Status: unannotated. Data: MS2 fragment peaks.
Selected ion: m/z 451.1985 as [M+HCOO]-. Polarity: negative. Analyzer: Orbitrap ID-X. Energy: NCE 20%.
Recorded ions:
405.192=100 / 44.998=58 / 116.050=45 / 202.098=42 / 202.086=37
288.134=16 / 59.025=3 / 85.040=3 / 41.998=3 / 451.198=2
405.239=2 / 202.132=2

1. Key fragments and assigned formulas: 405.192 C23H25N4O3-, 288.134 C15H18N3O3-, 202.098 C11H12N3O-, 116.050 C8H6N-, 85.040 C3H5N2O-, 59.025 CH3N2O-
2. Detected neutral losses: CH2O2 (formic acid from the adduct) to 405.192
3. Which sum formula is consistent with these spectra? C23H26N4O3
4. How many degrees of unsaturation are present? 13
5. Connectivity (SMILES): c1cc(OCC)ccc1N1CC(NC(=O)NCCn2ccc3ccccc32)CC1=O
